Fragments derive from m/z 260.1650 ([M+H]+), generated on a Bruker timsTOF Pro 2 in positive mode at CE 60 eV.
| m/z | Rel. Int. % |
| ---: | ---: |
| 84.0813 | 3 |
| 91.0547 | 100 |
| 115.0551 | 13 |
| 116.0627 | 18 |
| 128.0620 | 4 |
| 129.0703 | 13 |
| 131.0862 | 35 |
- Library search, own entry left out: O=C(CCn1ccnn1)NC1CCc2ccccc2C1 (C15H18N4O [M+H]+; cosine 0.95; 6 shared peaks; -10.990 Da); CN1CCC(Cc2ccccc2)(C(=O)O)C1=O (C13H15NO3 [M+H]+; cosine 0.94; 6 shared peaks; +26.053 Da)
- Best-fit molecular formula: C16H21NO2
- Key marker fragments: 91.0547 = benzyl/tropylium; 84.0813 = tetrahydropyridinium (piperidine type)
- Sum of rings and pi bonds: 7
- Tentative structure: O=C(C1CCCc2ccccc21)N1CCC(O)CC1
- Putative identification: 1-(1,2,3,4-tetrahydronaphthalene-1-carbonyl)piperidin-4-ol
